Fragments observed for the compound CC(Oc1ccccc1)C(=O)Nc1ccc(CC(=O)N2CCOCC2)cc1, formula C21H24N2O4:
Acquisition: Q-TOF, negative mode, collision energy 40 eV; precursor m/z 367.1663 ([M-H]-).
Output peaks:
m/z 93.035 / 1.00 = C6H5O-; 159.068 / 0.02; 181.089 / 0.14; 220.098 / 0.14; 273.125 / 0.11 = C15H17N2O3-; 295.146 / 0.60 = C18H19N2O2-
CCS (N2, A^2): 197.3
